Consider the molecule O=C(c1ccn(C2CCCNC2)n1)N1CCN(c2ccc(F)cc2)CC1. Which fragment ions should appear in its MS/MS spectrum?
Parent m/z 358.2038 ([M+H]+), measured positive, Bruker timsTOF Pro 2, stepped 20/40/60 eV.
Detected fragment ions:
84.0810 100
95.0243 3
178.0978 8
181.1140 8
232.0885 2
275.1307 5
358.2046 60
Ion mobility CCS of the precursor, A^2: 191.4
